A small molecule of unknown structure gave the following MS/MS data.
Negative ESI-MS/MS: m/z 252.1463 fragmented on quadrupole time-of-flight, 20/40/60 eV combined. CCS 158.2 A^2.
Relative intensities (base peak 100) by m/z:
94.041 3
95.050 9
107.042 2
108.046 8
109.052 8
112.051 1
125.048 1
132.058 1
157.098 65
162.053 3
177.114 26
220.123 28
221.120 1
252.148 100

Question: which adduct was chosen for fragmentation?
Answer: [M-H]-
Question: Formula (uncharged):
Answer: C11H19N5O2
Question: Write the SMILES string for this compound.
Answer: N1(Cc2nc(C)n[nH]2)CCCC1(COC)C(N)=O
